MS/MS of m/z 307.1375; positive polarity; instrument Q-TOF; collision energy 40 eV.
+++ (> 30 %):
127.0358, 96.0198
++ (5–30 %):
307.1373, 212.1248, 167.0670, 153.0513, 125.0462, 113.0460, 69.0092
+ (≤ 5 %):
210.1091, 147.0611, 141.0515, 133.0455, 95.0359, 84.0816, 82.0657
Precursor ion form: [M+H]+. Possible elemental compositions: C7H18ClF3N8 (+2.3 ppm), C15H16F2N4O (+3.3 ppm), C9H18F4N4O3 (-4.2 ppm), C14H24ClFN2S (-10.0 ppm); 33 CHNOPSFCl formulas within 10 ppm. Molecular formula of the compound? C15H16F2N4O. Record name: 4-[(3,4-difluorophenyl)methyl]-1-(1H-1,2,4-triazole-3-carbonyl)piperidine. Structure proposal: C1CN(C(=O)c2nc[nH]n2)CCC1Cc1ccc(F)c(F)c1.
